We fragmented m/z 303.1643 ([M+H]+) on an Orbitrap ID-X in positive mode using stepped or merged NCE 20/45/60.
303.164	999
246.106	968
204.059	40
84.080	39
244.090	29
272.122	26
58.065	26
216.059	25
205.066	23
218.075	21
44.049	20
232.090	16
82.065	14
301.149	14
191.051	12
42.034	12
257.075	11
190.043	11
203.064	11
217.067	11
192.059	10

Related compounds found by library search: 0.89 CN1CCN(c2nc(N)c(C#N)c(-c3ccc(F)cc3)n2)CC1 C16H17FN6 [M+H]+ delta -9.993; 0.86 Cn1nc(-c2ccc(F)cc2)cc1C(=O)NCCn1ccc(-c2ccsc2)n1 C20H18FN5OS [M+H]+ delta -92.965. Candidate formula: C16H22N4S. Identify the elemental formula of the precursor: C16H23N4S+. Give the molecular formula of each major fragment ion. 246.106 C13H16N3S+, 204.059 C10H10N3S+, 84.080 C5H10N+. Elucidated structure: C1CCCc2c(sc3ncnc(N4CCN(C)CC4)c23)C1.
